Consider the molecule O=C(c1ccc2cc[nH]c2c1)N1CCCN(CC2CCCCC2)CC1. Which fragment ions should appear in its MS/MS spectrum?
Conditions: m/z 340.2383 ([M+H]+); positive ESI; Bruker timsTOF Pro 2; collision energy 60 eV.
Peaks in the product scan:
89.039 / 10.4, 116.050 / 100.0 C8H6N+, 144.045 / 57.8 C9H6NO+
CCS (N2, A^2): 187.3
